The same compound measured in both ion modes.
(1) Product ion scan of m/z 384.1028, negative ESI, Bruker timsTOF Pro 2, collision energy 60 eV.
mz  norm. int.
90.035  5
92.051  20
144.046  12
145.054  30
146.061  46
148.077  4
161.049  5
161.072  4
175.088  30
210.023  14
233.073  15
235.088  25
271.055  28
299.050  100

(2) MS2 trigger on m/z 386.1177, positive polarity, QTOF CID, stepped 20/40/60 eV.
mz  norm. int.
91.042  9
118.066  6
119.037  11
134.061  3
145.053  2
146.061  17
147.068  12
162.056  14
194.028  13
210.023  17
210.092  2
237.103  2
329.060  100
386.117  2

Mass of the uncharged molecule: 385.1101 from 384.1028 as [M-H]-; 385.1104 from 386.1177 as [M+H]+.
1. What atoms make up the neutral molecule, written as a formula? C19H19N3O4S
2. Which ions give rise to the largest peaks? from the [M+H]+ precursor, 329.060 C16H13N2O4S+; 210.023 C9H8NO3S+; 194.028 C9H8NO2S+; 147.068 C9H9NO+; 146.061 C9H8NO+
3. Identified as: N-cyclopropyl-3-(2-oxo-1,2,3,4-tetrahydroquinoline-6-sulfonamido)benzamide
4. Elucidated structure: O=C1CCc2cc(S(=O)(=O)Nc3cccc(C(=O)NC4CC4)c3)ccc2N1
